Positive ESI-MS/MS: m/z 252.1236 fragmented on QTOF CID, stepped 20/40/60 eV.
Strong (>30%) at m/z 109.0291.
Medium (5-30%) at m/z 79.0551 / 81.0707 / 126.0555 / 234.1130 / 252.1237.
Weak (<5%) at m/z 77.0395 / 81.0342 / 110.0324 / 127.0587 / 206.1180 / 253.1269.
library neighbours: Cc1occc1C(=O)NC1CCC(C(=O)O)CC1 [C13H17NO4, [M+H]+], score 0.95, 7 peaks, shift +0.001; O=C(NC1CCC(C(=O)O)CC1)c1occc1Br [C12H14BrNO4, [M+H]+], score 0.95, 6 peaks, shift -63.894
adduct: [M+H]+
candidate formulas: C13H17NO4 (+2.3 ppm), C10H18FNO5 (-2.3 ppm), C7H18N5O3P (+6.4 ppm), C11H14FN5O (-7.6 ppm); 9 CHNOPSFCl formulas within 10 ppm
formula: C13H17NO4
precursor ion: C13H18NO4+
fragments: 234.1130 C13H16NO3+, 126.0555 C6H8NO2+, 109.0291 C6H5O2+, 81.0707 C6H9+, 79.0551 C6H7+
neutral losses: H2O (water) to 234.1130
smiles: Cc1ccoc1C(=O)NC1CCC(C(=O)O)CC1
name: 4-(3-methylfuran-2-amido)cyclohexane-1-carboxylic acid
